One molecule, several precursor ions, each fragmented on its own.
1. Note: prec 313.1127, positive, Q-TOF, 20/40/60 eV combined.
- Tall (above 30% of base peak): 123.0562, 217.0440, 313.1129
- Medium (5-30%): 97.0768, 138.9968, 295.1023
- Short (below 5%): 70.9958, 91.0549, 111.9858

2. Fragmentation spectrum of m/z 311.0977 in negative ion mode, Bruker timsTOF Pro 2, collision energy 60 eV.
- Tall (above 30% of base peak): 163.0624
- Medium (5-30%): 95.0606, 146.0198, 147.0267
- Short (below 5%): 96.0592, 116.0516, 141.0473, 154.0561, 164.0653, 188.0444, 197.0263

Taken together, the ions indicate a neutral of 312.1054 from 313.1127 as [M+H]+; 312.1050 from 311.0977 as [M-H]-.
Q: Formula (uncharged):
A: C16H16N4OS
Q: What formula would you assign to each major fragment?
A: from the [M+H]+ precursor, 295.1023 C16H15N4S+; 217.0440 C11H9N2OS+; 138.9968 C5H3N2OS+; 123.0562 C6H7N2O+; 97.0768 C5H9N2+
Q: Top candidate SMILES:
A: c1(NC(=O)c2cc(C)nn2C)nc(Cc2ccccc2)cs1
